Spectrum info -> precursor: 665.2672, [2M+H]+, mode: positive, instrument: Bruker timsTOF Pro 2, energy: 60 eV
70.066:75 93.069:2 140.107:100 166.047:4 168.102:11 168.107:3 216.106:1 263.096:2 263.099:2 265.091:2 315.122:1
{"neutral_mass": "332.1307", "formula": "C16H20N4O2S", "precursor_ion": "C32H41N8O4S2+", "fragments": "168.102 C9H14NO2+, 140.107 C8H14NO+, 70.066 C4H8N+", "smiles": "CCCC(=O)N1CCCC1C(=O)Nc1cc(-c2cccs2)n[nH]1"}
